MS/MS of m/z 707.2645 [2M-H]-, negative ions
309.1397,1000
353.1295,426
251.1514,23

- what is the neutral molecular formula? C15H22N4O4S
- Groups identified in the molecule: carboxylic acid, amide, urea, piperidine, thiazole
- What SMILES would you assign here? CC(NC(=O)C1CCN(C(=O)N(C)C)CC1)c1ncc(C(=O)O)s1
- Known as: 2-(1-{[1-(dimethylcarbamoyl)piperidin-4-yl]formamido}ethyl)-1,3-thiazole-5-carboxylic acid
- Which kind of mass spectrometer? Bruker timsTOF Pro 2
- Energy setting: stepped 20/40/60 eV
- Collision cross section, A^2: 265.8
